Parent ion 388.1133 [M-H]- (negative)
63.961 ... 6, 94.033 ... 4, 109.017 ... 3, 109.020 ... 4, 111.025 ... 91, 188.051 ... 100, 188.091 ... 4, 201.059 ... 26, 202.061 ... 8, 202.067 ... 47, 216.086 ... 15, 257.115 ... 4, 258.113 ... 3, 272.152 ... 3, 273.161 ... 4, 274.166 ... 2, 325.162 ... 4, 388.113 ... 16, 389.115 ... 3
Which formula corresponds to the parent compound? C19H20FN3O3S. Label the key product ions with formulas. 111.025 C6H4FO-; 63.961 O2S-. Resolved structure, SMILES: O(c1ccc(F)cc1)c1ncccc1S(=O)(=O)NC12CC3CCC(N3)C1C2. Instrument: Bruker timsTOF Pro 2. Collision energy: 40 eV. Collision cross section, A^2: 187.2.
